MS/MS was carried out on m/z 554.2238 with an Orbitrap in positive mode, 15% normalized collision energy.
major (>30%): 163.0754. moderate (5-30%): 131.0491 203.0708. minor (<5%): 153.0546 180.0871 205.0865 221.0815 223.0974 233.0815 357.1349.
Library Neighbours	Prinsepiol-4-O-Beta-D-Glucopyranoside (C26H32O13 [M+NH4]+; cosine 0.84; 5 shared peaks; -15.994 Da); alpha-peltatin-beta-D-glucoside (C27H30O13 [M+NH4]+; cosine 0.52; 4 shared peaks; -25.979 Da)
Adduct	[M+NH4]+
Formula	C26H32O12
Fragments	233.0815 C13H13O4+, 221.0815 C12H13O4+, 203.0708 C12H11O3+, 163.0754 C10H11O2+, 131.0491 C9H7O+
Class	Lignans, neolignans and related compounds > Lignan glycosides
Np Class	Shikimates and Phenylpropanoids > Lignans > Furofuranoid lignans
Groups	phenol; alcohol; methoxy; glycoside; benzene ring
Smiles	c1cc(C2OCC3C(c4ccc(OC5OC(CO)C(O)C(O)C5O)c(OC)c4)OCC23O)cc(OC)c1O
Name	8-Hydroxypinoresinol 4'-glucoside
